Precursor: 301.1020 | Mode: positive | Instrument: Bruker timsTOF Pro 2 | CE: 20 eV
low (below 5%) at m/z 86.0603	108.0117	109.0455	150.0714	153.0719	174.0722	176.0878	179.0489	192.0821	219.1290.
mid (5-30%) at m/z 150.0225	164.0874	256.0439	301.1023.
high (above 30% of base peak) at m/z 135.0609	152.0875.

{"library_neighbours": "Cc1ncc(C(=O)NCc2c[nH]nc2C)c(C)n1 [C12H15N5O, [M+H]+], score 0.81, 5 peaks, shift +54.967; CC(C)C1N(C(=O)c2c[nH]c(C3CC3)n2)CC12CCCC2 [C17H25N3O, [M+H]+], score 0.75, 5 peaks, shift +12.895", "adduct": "[M+H]+", "formula": "C13H17FN2O3S", "smiles": "c1(F)cccc(C2CC2NC(=O)CS(=O)(=O)N(C)C)c1"}
